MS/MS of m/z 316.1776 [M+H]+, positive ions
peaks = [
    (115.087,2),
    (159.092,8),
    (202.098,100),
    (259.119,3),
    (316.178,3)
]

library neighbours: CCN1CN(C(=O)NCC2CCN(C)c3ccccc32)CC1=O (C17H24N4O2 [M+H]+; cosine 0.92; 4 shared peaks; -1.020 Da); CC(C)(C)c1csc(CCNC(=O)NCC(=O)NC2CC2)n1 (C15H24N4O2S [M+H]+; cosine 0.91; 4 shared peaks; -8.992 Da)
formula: C16H21N5O2
fragments: 259.119 C13H15N4O2+, 202.098 C11H12N3O+, 159.092 C10H11N2+
smiles: CCN1CN(C(=O)NCCc2nn(C)c3ccccc23)CC1=O
instrument: Bruker timsTOF Pro 2
collision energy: 20 eV
ccs: 179.8
